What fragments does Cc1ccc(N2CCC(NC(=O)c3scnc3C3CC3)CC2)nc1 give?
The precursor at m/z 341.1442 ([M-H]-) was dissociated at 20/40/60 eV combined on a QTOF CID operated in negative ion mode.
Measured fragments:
96.0047:108[C5H4S-] 97.0122:886 124.0222:999[C6H6NS-] 341.1420:51[C18H21N4OS-]
